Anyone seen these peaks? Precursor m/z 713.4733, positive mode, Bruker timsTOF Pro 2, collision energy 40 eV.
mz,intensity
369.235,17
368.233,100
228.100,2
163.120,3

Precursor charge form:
[2M+Na]+
Exact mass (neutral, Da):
345.2416
What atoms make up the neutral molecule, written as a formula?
C20H31N3O2
Precursor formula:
C40H62N6NaO4+
SMILES:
CC(C)COc1ccccc1CNC(=O)N1CCC(N2CCCC2)C1
Substance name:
N-{[2-(2-methylpropoxy)phenyl]methyl}-[1,3'-bipyrrolidine]-1'-carboxamide
